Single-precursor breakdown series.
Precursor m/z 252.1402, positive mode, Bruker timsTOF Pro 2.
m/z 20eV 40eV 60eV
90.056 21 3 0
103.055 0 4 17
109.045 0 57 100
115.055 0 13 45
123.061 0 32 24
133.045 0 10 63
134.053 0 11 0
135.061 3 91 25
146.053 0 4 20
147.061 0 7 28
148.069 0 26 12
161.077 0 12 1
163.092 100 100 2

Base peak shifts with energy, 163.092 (C11H12F+) first, then 109.045 (C7H6F+) at the top of the ramp.
What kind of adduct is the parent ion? [M+H]+. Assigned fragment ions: 163.092 C11H12F+, 161.077 C11H10F+, 148.069 C10H9F+, 147.061 C10H8F+, 146.053 C10H7F+, 135.061 C9H8F+, 134.053 C9H7F+, 133.045 C9H6F+. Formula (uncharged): C14H18FNO2. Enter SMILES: COCC(=O)NC1c2cccc(F)c2CCC1C.
